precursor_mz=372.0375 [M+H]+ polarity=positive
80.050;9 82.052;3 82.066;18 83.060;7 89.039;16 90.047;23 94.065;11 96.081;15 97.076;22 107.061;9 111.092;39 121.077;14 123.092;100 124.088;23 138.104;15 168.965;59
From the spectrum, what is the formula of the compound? C14H18BrN3O2S. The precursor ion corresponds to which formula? C14H19BrN3O2S+. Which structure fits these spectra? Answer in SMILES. Cc1c(Br)cccc1S(=O)(=O)NCc1c(C)nn(C)c1C. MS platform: Bruker timsTOF Pro 2. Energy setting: 60 eV. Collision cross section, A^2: 174.7.
